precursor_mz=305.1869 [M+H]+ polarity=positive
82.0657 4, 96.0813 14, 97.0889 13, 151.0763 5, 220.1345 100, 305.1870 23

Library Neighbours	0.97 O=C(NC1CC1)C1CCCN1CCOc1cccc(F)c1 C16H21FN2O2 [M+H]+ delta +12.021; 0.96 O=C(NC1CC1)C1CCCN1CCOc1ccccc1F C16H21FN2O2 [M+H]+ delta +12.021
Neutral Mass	304.1787
Candidate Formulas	C15H29O4P (-2.4 ppm), C17H24N2O3 (+3.1 ppm), C15H21FN6 (-5.1 ppm), C12H24F4N2O2 (+7.3 ppm); 16 CHNOPSFCl formulas within 10 ppm
Formula	C17H24N2O3
Smiles	C(=O)(NC1CC1)C1CCCN1CCOc1ccc(OC)cc1
Name	N-cyclopropyl-1-[2-(4-methoxyphenoxy)ethyl]pyrrolidine-2-carboxamide
Instrument	Bruker timsTOF Pro 2
Collision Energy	20/40/60 eV combined
Ccs	174.8
